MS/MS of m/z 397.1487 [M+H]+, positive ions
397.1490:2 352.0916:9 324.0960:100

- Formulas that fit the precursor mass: C18H19F3N4O3 (+1.3 ppm), C13H28ClF3N4S2 (+4.6 ppm), C23H24O4S (+4.8 ppm), C18H25FN4OS2 (-10.0 ppm); 143 CHNOPSFCl formulas within 10 ppm
- Provide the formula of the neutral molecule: C18H19F3N4O3
- What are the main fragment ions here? 352.0916 C16H13F3N3O3+; 324.0960 C15H13F3N3O2+
- Which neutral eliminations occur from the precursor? C2H7N (dimethylamine or ethylamine) to 352.0916
- rdbe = 10
- What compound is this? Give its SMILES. C(=O)(C(Cc1ccccc1)NC(=O)c1ccc(OCC(F)(F)F)nn1)N(C)C
- Instrument: Bruker timsTOF Pro 2
- Collision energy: 20 eV
- CCS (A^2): 192.0
